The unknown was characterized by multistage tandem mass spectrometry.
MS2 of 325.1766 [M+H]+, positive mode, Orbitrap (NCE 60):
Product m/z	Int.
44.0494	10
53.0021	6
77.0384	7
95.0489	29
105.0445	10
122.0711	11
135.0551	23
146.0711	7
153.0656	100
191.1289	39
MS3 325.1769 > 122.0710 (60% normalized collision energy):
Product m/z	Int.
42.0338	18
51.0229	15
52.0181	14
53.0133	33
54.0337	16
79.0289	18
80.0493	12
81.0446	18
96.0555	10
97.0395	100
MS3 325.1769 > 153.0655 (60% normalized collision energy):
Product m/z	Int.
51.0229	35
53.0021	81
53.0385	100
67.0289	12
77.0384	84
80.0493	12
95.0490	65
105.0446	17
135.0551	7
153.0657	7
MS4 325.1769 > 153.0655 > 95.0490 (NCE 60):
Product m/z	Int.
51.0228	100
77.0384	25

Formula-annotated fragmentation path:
C17H21N6O+ -(C11H13N3O)-> C6H8N3+
Question: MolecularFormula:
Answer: C17H20N6O
Question: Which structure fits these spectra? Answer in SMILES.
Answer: O=C(c1cc(C2CC2)[nH]n1)N1CC2CN(c3ncccn3)CC2C1
